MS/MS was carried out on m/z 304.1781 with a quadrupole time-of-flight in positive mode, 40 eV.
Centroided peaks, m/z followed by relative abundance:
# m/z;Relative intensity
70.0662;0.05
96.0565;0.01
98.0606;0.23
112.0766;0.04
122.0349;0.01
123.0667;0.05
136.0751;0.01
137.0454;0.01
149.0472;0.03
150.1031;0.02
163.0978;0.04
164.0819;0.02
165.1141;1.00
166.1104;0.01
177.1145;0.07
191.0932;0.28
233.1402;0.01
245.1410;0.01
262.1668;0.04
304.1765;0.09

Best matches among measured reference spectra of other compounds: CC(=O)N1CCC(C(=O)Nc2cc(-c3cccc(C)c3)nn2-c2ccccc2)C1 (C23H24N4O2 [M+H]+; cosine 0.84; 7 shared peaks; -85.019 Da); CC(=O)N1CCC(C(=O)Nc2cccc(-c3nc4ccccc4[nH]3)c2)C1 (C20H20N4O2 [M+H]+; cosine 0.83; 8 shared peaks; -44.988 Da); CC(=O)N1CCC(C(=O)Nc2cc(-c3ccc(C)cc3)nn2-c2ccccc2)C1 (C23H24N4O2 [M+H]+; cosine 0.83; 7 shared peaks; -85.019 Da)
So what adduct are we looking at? [M+H]+
exact_mass_neutral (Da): 303.1695
What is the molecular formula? C15H21N5O2
Anything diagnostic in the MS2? 70.0662 = pyrrolinium (proline/pyrrolidine immonium)
Top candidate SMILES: CC(=O)N1CCC(C(=O)Nc2cncnc2N2CCCC2)C1
Annotated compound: 1-acetyl-N-[4-(pyrrolidin-1-yl)pyrimidin-5-yl]pyrrolidine-3-carboxamide
